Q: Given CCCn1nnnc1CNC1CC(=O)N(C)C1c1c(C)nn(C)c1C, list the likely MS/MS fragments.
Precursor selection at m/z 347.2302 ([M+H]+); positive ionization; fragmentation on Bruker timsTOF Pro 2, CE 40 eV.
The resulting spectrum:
96.045,21%
96.069,5%
97.052,8%
97.076,4%
123.092,16%
125.072,100%
147.092,5%
152.082,9%
162.103,5%
176.095,7%
176.119,10%
204.114,7%
Ion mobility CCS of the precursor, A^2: 178.8
